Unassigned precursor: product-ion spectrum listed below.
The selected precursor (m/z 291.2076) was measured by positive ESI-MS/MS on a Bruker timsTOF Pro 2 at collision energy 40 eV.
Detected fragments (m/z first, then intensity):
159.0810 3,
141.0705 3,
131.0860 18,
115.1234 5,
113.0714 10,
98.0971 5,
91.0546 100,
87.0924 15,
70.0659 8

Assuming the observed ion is [M+H]+, M is 291.2076 - 1.0073 = 290.2003 Da.
9 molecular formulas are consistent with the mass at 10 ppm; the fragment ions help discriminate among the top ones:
C10H26N8S +0.7 ppm, 15%
C14H27FN2O3 -0.9 ppm, 21%
C17H26N2O2 +3.1 ppm, 93%
C10H23FN8O +8.4 ppm, 25%
C14H30N2O2S -8.5 ppm, 21%
Record: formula C17H26N2O2; mass accuracy +3.1 ppm; RDBE 6; chosen by fragment support.
Diagnostic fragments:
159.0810 C11H11O+, loss of C6H16N2O
131.0860 C10H11+, loss of C7H16N2O2
115.1234 C6H15N2+, loss of C11H12O2
113.0714 C5H9N2O+, loss of C12H18O
98.0971 C6H12N+, loss of C11H15NO2
91.0546 C7H7+, loss of C10H20N2O2; benzyl/tropylium
87.0924 C4H11N2+, loss of C13H16O2
70.0659 C4H8N+, loss of C13H19NO2; pyrrolinium (proline/pyrrolidine immonium)
Record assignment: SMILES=C(CC(C)(O)C(=O)N1CCC(N(C)C)C1)c1ccccc1; formula=C17H26N2O2
